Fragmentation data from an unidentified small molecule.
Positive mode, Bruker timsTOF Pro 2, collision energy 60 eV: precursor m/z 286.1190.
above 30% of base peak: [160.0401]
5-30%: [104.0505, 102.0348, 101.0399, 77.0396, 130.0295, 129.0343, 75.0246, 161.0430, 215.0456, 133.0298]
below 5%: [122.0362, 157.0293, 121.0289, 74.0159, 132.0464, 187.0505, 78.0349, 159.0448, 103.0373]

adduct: [M+H]+
neutral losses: C4H9N (pyrrolidine) to 215.0456
formula: C15H15N3O3
smiles: O=C(c1cc(-c2ccc3c(c2)OCO3)n[nH]1)N1CCCC1
